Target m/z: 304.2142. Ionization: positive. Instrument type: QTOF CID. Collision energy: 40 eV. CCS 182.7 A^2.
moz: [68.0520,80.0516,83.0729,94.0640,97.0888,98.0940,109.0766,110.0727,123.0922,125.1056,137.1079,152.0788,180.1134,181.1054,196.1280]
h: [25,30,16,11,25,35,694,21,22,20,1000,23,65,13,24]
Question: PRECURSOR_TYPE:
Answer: [M+H]+
Question: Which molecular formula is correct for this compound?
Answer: C16H25N5O
Question: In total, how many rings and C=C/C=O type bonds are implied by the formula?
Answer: 7
Question: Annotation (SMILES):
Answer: CCn1nc(C)c(CNc2nnc(C3CCCCC3)o2)c1C
